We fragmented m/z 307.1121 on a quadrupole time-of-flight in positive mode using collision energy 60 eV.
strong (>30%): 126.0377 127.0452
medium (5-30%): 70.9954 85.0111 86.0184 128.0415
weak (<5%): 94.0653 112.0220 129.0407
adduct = [M+H]+
formula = C15H18N2O3S
smiles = COCC(=O)Nc1ccc(OCc2sc(C)nc2C)cc1
